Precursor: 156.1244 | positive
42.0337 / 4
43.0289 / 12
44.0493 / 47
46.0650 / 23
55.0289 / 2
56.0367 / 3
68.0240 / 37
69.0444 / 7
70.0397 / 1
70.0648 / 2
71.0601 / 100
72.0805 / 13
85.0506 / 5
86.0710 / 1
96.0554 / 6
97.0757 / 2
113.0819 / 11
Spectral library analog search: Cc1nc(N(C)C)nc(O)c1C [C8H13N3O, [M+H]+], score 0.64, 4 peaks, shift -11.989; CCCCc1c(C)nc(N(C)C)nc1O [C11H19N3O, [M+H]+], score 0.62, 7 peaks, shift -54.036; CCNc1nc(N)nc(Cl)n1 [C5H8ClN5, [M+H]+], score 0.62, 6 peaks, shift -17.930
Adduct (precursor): [M+H]+
Formula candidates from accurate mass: C6H13N5 (+0.2 ppm)
Give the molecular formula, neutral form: C6H13N5
Peak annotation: 71.0601 C3H7N2+, 68.0240 C2H2N3+, 46.0650 C2H8N+, 44.0493 C2H6N+, 43.0289 CH3N2+
Which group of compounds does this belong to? Organoheterocyclic compounds > Triazines > Aminotriazines
What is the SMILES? C1(C)N=C(N)NC(N(C)C)=N1
Instrument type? Orbitrap ID-X
Collision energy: NCE 60
